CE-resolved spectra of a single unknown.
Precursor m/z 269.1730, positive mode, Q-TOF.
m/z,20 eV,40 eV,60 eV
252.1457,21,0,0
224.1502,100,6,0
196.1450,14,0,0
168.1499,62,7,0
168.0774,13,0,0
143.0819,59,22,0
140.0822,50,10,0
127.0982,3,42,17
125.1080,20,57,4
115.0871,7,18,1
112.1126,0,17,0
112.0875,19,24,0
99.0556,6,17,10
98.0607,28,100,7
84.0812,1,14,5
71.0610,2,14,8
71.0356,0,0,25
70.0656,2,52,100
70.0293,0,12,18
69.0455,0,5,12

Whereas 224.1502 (C10H18N5O+) is the most intense fragment under gentle conditions, 70.0656 (C4H8N+) prevails under harsh ones.
Adduct	[M+H]+
Formula	C11H20N6O2
Smiles	CC(NC(=O)C(C)n1nnnc1C(C)(C)C)C(N)=O
